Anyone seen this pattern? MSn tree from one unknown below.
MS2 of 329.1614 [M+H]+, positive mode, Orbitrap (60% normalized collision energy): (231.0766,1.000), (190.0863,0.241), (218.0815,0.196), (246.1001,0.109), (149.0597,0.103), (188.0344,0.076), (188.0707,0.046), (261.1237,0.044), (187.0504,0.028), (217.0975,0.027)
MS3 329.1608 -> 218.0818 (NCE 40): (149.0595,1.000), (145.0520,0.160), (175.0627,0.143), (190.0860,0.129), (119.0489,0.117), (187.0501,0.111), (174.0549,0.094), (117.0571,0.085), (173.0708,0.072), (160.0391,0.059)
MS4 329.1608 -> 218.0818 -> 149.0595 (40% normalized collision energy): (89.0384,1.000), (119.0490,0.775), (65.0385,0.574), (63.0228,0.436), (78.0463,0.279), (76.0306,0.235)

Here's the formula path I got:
C17H21N4O3+ -(C5H9N3)-> C12H12NO3+
1. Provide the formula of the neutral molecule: C17H20N4O3
2. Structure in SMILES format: COc1ccc(OC)c2c1cc(C(=O)NCCn1ccnc1)n2C
